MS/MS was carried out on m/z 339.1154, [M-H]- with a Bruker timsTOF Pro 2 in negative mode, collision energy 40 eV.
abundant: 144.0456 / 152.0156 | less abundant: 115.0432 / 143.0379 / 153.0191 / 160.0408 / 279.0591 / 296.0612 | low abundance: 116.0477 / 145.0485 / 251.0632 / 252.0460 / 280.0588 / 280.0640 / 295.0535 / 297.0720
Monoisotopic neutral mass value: 340.1223
The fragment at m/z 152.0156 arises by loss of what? C12H13NO
Give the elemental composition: C19H17FN2O3
Unsaturation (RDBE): 12
Putative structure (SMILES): CC(C)Oc1ccc(F)cc1NC(=O)c1cc2ccccc2c(=O)[nH]1
